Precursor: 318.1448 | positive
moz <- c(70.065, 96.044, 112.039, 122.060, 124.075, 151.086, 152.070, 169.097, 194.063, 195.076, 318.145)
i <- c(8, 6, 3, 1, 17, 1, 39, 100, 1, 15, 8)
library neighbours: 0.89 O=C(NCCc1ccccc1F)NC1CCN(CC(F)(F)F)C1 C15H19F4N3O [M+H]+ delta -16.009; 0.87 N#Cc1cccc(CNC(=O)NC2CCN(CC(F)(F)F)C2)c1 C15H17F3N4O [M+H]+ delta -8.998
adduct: [M+H]+
candidate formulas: C16H19N3O4 (-0.1 ppm), C16H25ClFNS (-1.6 ppm), C11H19F4N3O3 (+4.0 ppm); 19 CHNOPSFCl formulas within 5 ppm
formula: C16H19N3O4
smiles: COc1ccc(NC(=O)N2CC(CN3C(=O)CCC3=O)C2)cc1
name: 3-[(2,5-Dioxopyrrolidin-1-yl)methyl]-N-(4-methoxyphenyl)azetidine-1-carboxamide
instrument: Orbitrap ID-X
collision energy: NCE 30
